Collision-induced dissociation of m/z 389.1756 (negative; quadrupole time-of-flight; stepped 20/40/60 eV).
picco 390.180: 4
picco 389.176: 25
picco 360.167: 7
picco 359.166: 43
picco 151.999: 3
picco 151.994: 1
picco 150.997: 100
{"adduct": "[M-H]-", "candidate_formulas": "C16H32ClFO7 (+2.1 ppm), C18H26N6O2S (-2.4 ppm), C13H29F3N6S2 (-4.7 ppm), C10H27FN8O5S (+5.0 ppm); 101 CHNOPSFCl formulas within 10 ppm", "formula": "C18H26N6O2S", "neutral_losses": "CH2O (formaldehyde) to 359.166", "smiles": "CN(C(=O)Nc1nc2c(s1)COCC2)C1CCN(CCn2cccn2)CC1"}
